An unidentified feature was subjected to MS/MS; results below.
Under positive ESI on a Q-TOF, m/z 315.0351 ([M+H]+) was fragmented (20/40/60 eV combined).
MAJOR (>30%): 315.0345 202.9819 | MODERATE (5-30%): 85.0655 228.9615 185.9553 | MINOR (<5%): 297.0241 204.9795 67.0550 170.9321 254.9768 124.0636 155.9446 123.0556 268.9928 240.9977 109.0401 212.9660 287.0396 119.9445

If [M+H]+ is correct, the neutral compound is 315.0351 - 1.0073 = 314.0278 Da.
Allowing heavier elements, C12H15BrN2O3 fits at +3.9 ppm (RDBE 6).
Can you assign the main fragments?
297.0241 C12H14BrN2O2+, loss of water (H2O)
228.9615 C7H6BrN2O2+, loss of C5H10O
202.9819 C6H8BrN2O+, loss of C6H8O2
185.9553 C6H5BrNO+, loss of C6H11NO2
85.0655 C5H9O+, loss of C7H7BrN2O2
Identification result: N-(5-bromo-4-methoxypyridin-2-yl)oxane-2-carboxamide (C12H15BrN2O3) with SMILES COc1cc(NC(=O)C2CCCCO2)ncc1Br.
